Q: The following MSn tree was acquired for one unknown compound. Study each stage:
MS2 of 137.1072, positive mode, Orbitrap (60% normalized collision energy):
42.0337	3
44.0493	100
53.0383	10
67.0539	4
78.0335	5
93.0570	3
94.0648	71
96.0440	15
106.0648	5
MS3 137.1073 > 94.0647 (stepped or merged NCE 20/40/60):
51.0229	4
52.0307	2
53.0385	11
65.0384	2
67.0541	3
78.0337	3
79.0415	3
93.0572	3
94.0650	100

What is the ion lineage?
C8H13N2+ -(C2H5N)-> C6H8N+
1. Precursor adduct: [M+H]+
2. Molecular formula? C8H12N2
3. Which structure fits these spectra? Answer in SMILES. CNCCc1ccccn1
4. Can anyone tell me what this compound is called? betahistine
5. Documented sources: Caenorhabditis elegans
